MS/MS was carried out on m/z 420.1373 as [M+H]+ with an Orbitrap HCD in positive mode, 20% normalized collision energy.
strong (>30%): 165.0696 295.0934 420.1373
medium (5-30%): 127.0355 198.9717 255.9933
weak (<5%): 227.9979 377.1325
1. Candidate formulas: C17H20F3N3O6 (-0.9 ppm), C20H19F2N3O5 (+1.8 ppm), C18H16F3N7O2 (-4.1 ppm); 92 CHNOPSFCl formulas within 5 ppm
2. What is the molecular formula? C20H19F2N3O5
3. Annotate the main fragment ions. 127.0355 C7H5F2+
4. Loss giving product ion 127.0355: C13H15N3O5
5. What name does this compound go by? Dolutegravir
6. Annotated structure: CC1CCOC2Cn3cc(C(=O)NCc4ccc(F)cc4F)c(=O)c(O)c3C(=O)N12
